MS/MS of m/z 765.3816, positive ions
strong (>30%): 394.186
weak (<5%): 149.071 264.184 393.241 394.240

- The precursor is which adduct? [2M+Na]+
- What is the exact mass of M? 371.1957
- Best-fit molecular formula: C19H25N5O3
- Give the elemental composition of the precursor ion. C38H50N10NaO6+
- Annotated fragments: 394.186 C19H25N5NaO3+
- how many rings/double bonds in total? 10
- Putative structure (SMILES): C1(c2nnc(C3CCCO3)o2)CCCCN1C(=O)c1ccc(N(C)C)nc1
- Instrument: Bruker timsTOF Pro 2
- CE: stepped 20/40/60 eV
- Collision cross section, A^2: 274.4
